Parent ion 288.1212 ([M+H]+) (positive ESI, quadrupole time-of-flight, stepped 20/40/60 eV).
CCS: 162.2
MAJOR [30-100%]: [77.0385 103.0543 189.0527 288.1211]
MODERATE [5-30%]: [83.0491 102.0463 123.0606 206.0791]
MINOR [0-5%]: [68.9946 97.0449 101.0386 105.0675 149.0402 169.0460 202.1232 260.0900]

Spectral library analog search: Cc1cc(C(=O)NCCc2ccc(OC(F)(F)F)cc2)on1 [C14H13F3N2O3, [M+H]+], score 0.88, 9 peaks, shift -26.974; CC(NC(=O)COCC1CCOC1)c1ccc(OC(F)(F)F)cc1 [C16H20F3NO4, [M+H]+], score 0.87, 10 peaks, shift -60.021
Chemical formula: C14H16F3NO2
Name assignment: N-{2-[4-(trifluoromethoxy)phenyl]ethyl}cyclobutanecarboxamide
In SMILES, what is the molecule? O=C(NCCc1ccc(OC(F)(F)F)cc1)C1CCC1
